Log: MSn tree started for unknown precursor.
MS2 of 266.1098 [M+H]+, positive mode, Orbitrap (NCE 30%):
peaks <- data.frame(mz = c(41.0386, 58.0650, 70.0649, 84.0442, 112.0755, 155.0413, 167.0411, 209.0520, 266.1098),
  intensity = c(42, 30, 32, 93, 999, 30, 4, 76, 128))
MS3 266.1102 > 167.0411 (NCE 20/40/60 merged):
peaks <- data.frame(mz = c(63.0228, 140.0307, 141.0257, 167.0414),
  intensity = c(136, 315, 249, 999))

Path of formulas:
C13H14F2N3O+ -(C5H9NO)-> C8H5F2N2+
1. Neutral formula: C13H13F2N3O
2. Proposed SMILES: C1CC1NC(=O)CCn1cnc2cc(F)c(F)cc21
